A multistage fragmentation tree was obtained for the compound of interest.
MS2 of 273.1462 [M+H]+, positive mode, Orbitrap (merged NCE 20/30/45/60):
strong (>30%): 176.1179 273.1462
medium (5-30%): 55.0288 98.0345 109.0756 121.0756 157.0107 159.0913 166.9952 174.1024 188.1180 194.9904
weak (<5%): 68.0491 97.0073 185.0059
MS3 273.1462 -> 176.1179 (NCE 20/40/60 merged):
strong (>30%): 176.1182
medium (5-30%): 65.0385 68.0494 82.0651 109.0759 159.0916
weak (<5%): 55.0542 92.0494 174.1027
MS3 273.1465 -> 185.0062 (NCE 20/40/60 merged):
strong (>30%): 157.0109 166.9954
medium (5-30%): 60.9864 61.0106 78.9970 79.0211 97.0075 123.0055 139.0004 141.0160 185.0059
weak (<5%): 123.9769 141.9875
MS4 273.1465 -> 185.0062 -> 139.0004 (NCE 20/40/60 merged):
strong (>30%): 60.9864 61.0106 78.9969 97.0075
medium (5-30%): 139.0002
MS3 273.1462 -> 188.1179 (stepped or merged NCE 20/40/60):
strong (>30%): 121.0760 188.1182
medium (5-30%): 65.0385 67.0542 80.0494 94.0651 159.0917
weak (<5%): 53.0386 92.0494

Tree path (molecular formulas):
C13H17N6O+ -(C3H3N3O)-> C10H14N3+
C13H17N6O+ -(C2H3N3O)-> C11H14N3+
Formula: C13H16N6O
Smiles: O=c1[nH]nc(CNc2nc(C3CC3)nc3c2CCC3)[nH]1
